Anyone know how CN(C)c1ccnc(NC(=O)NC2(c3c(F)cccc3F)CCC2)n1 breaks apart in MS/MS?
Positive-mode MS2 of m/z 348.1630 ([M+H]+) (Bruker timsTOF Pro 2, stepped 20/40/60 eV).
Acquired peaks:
(348.164 316) <C17H20F2N5O+>; (182.104 967) <C7H12N5O+>; (167.067 317) <C10H9F2+>; (165.078 639) <C7H9N4O+>; (147.061 22) <C10H8F+>;
(139.099 1000); (139.036 53) <C8H5F2+>; (127.036 846) <C7H5F2+>; (122.072 182); (119.030 21);
(95.061 47) <C5H7N2+>; (93.046 65); (81.045 25)
